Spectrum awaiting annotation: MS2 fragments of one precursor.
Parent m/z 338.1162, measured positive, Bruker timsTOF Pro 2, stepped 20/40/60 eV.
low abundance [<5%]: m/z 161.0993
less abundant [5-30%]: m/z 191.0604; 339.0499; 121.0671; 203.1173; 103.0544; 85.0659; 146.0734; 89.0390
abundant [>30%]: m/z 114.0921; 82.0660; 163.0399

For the [M+H-NH3]+ case the neutral comes to 338.1162 + 16.0193 = 354.1355 Da.
Mass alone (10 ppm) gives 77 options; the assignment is C17H23ClN2O4, error +2.4 ppm, RDBE 7.
Consistent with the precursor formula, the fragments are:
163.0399 C9H7O3+, loss of C8H14ClNO
121.0671 C8H9O+, loss of C9H12ClNO3; methoxybenzyl
114.0921 C6H12NO+, loss of C11H9ClO3
103.0544 C8H7+, loss of C9H14ClNO4
82.0660 C5H8N+, loss of C12H13ClO4
Explained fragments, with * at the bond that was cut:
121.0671 *Cc1ccc(OC)c(*)c1
114.0921 *N1CCCC1(*)COC
Output: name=1-[3-(3-chloro-4-methoxyphenyl)propanoyl]-2-(methoxymethyl)pyrrolidine-2-carboxamide; formula=C17H23ClN2O4; smiles=COCC1(C(N)=O)CCCN1C(=O)CCc1ccc(OC)c(Cl)c1
